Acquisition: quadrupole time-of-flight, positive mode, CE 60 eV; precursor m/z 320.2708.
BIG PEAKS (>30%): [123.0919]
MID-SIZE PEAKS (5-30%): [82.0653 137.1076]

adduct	[M+H]+
formula	C19H33N3O
fragments	137.1076 C8H13N2+; 123.0919 C7H11N2+; 82.0653 C5H8N+
smiles	Cc1nn(C)c(C)c1CCC(=O)N1CCCCCC1C(C)(C)C
